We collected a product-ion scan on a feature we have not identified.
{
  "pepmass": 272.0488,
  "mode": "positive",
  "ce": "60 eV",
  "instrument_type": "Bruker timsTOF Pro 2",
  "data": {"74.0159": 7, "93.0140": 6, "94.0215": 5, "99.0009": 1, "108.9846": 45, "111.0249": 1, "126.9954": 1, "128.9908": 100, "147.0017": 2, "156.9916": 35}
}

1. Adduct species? [M+H]+
2. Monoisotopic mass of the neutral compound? 271.0411
3. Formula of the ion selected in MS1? C12H12ClFNO3+
4. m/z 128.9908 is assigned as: C6H3ClF+
5. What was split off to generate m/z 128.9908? C6H9NO3
6. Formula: C12H11ClFNO3
7. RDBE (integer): 7
8. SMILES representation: c1cc(F)c(Cl)c(C(=O)N2CCC(C(=O)O)C2)c1
